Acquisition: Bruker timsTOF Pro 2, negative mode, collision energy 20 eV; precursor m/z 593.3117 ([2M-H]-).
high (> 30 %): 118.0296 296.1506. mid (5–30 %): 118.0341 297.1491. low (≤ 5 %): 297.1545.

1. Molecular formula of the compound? C16H19N5O
2. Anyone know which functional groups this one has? tertiary amine; nitrile; benzene ring; piperidine
3. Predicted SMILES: N#Cc1ccc(OCCN2CCCCC2c2nnc[nH]2)cc1
4. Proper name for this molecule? 4-{2-[2-(4H-1,2,4-triazol-3-yl)piperidin-1-yl]ethoxy}benzonitrile
